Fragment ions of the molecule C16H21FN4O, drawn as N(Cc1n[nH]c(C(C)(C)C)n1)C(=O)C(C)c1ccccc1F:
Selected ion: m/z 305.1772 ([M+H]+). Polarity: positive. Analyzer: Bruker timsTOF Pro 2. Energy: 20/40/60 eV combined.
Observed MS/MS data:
305.1777 (100), 123.0609 (95), 138.1030 (86), 103.0546 (71), 155.1296 (62), 77.0386 (22), 287.1669 (10), 84.0808 (10)
CCS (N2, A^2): 172.4
